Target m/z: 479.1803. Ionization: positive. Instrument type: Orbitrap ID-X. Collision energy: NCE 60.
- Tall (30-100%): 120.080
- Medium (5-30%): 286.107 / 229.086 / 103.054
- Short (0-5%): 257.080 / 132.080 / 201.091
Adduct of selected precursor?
[M+H]+
Mass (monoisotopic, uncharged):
478.1740
Formula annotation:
C26H26N2O7
For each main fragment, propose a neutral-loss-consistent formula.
286.107 C16H16NO4+; 257.080 C15H13O4+; 229.086 C14H13O3+; 120.080 C8H10N+; 103.054 C8H7+
So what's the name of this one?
EiM07-17378
Give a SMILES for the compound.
O=C(COc1ccc2c3c(c(=O)oc2c1)CCCC3)NCC(=O)NC(Cc1ccccc1)C(=O)O
